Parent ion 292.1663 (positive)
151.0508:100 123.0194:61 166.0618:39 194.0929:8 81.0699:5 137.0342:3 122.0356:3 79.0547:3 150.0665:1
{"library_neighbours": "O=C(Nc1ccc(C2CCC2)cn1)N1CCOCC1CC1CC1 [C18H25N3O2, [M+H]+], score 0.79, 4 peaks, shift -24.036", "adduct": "[M+H]+", "formula": "C15H21N3O3", "smiles": "O=C(c1cnn2c1OCCC2)N1CCOCC12CCCC2", "instrument": "Bruker timsTOF Pro 2", "collision_energy": "40 eV", "ccs": "167.6"}
